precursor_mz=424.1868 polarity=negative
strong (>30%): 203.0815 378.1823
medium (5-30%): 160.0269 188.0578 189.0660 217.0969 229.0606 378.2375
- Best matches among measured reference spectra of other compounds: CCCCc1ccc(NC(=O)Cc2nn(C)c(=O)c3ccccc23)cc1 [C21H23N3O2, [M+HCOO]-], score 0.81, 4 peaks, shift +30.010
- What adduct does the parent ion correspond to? [M+HCOO]-
- Composition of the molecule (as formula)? C22H25N3O3
- Functional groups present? amide, benzene ring, imidazole
- Output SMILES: CCc1ccc(NC(=O)Cn2c(C(C)C)nc3cc4c(cc32)OCCO4)cc1
- Instrument: Orbitrap ID-X
- Energy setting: stepped or merged NCE 15/20/60
